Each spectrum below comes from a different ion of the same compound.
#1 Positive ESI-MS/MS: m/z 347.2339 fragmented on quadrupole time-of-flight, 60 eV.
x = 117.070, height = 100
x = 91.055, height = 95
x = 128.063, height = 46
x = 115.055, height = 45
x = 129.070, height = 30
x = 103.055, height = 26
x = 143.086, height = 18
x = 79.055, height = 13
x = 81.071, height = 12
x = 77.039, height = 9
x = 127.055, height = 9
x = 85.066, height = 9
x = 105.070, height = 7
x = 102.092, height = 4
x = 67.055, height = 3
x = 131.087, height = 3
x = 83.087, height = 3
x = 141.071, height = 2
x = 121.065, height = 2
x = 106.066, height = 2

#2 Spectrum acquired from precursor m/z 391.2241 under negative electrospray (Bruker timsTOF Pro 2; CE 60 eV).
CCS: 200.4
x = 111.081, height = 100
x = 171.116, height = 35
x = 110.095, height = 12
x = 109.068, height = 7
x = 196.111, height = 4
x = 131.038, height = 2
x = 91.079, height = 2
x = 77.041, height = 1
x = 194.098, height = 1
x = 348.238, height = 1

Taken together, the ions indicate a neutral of 346.2266 from 347.2339 as [M+H]+; 346.2259 from 391.2241 as [M+HCOO]-.
Formula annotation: C20H30N2O3
Which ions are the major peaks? from the [M+HCOO]- precursor, 171.116 C13H15-; 111.081 C7H11O-
Elucidated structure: O=C(NC1CCOCC1)NC(c1ccccc1)C1(CO)CCCCC1
